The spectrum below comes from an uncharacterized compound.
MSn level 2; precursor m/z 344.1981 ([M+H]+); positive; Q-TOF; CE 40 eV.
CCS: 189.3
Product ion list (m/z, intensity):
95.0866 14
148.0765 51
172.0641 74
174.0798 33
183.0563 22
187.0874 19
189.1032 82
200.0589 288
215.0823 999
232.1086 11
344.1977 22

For [M+H]+ the neutral molecule weighs 344.1981 - 1.0073 = 343.1908.
Even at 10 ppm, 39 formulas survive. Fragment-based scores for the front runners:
C19H25N3O3 +3.6 ppm, 98%
C9H23F2N9O3 +4.8 ppm, 71%
C16H29ClF3NO +5.4 ppm, 81%
C12H30FN5OS2 +9.4 ppm, 81%
Formula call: C19H25N3O3 | +3.6 ppm | RDBE 9
Main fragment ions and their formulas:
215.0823 C12H11N2O2+, loss of C7H15NO
200.0589 C11H8N2O2+, loss of C8H18NO
189.1032 C11H13N2O+, loss of C8H13NO2
174.0798 C10H10N2O+, loss of C9H16NO2
172.0641 C10H8N2O+, loss of C9H18NO2
Substructure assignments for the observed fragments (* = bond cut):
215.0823 *C(=O)c1cnn(-c2ccccc2OC)c1C
189.1032 *c1cnn(-c2ccccc2OC)c1C
Answer: C19H25N3O3, COc1ccccc1-n1ncc(C(=O)NC(CO)C2CCCC2)c1C
